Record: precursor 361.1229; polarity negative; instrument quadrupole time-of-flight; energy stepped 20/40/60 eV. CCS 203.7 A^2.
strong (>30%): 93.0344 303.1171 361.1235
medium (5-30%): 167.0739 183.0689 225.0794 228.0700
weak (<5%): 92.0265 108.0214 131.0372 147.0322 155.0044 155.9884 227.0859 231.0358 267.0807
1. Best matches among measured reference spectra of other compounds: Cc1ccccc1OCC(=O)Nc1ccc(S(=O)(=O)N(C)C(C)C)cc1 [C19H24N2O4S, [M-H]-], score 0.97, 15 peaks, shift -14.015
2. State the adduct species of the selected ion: [M-H]-
3. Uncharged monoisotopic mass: 362.1300
4. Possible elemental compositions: C18H22N2O4S (+0.4 ppm), C13H20ClFN6O3 (+8.9 ppm), C13H20F2N6O2S (-9.6 ppm); 100 CHNOPSFCl formulas within 10 ppm
5. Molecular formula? C18H22N2O4S
6. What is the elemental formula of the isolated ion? C18H21N2O4S-
7. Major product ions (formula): 303.1171 C16H19N2O2S-; 225.0794 C14H11NO2-; 93.0344 C6H5O-
8. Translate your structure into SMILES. CC(C)N(C)S(=O)(=O)c1ccc(NC(=O)COc2ccccc2)cc1
